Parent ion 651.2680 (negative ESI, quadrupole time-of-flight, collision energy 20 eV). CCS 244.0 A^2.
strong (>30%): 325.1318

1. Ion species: [2M-H]-
2. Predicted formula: C17H18N4O3
